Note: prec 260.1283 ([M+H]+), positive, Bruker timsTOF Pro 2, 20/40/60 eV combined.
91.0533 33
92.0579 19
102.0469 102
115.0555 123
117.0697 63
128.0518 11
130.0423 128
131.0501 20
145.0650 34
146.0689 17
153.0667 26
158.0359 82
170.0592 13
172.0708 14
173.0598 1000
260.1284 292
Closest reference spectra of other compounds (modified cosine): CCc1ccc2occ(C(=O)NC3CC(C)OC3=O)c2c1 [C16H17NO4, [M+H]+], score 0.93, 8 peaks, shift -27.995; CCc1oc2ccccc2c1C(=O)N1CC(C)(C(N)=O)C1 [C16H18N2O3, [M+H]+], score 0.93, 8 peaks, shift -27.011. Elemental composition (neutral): C15H17NO3. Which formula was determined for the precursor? C15H18NO3+. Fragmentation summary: 173.0598 C11H9O2+, 158.0359 C10H6O2+, 130.0423 C9H6O+, 115.0555 C9H7+, 102.0469 C8H6+. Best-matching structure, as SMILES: CCc1oc2ccccc2c1C(=O)NC1CCOC1.
